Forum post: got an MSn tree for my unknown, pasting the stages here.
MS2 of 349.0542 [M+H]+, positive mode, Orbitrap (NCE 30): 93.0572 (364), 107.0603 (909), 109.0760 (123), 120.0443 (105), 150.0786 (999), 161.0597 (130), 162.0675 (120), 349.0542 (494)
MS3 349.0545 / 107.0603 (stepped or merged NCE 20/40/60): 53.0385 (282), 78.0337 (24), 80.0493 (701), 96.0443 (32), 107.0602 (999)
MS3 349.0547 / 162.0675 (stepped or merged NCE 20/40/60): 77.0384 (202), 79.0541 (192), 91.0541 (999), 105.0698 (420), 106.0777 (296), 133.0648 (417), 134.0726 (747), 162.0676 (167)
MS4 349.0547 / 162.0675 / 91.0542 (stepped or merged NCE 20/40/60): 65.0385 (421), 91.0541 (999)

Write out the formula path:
C16H18BrN2O2+, minus C10H11BrO2 gives C6H7N2+
C16H18BrN2O2+, minus C6H8BrN2 gives C10H10O2+, minus C3H3O2 gives C7H7+
Question: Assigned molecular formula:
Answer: C16H17BrN2O2
Question: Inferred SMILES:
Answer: Cc1cc(C)c(OCC(=O)NCc2cccnc2)c(Br)c1
